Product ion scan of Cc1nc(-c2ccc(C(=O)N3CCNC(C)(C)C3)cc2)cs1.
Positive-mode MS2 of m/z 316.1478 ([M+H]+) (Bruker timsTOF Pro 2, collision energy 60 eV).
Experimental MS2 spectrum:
[89.0388,54] C7H5+, [103.0542,2], [130.0654,7] C9H8N+, [133.0110,37], [141.0575,3] C10H7N+, [147.0269,4], [159.0141,10] C9H5NS+, [173.0297,12] C10H7NS+, [174.0378,100] C10H8NS+, [176.0335,5], [202.0324,11] C11H8NOS+.
Collision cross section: 183.5
